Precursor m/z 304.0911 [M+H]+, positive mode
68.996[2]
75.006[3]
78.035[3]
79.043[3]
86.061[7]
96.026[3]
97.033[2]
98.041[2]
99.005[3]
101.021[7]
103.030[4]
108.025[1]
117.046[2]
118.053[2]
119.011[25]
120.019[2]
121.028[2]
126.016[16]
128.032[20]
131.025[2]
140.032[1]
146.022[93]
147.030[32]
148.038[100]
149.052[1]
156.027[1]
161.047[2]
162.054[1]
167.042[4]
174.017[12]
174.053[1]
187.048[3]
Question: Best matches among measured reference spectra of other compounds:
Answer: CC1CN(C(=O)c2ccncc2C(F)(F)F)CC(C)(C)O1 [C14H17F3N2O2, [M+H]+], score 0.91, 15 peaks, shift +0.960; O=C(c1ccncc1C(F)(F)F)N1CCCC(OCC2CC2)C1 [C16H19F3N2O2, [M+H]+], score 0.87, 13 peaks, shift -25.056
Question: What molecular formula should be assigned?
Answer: C12H12F3N3O3
Question: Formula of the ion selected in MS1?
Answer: C12H13F3N3O3+
Question: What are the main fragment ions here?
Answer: 187.048 C8H6F3N2+, 174.017 C7H3F3NO+, 148.038 C6H5F3N+, 147.030 C6H4F3N+, 146.022 C6H3F3N+, 86.061 C4H8NO+
Question: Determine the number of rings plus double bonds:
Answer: 7
Question: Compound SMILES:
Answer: NC(=O)C1CN(C(=O)c2ccncc2C(F)(F)F)CCO1
Question: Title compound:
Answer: 4-[3-(trifluoromethyl)pyridine-4-carbonyl]morpholine-2-carboxamide
Question: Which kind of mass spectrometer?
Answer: Bruker timsTOF Pro 2
Question: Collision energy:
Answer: 60 eV
Question: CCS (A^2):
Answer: 160.6
